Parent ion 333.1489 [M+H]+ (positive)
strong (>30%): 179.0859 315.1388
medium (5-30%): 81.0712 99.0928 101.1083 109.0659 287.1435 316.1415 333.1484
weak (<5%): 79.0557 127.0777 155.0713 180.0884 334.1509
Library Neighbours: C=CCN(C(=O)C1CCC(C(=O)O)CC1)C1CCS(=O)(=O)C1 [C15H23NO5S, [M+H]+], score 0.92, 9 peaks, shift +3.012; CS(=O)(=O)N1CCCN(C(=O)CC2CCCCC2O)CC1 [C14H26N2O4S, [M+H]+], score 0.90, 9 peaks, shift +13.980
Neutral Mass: 332.1406
Formula: C14H24N2O5S
Precursor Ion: C14H25N2O5S+
Smiles: C(=O)(O)C1CCCC(C(=O)N2CCCN(S(C)(=O)=O)CC2)C1
Instrument: Bruker timsTOF Pro 2
Collision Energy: stepped 20/40/60 eV
Ccs: 169.4
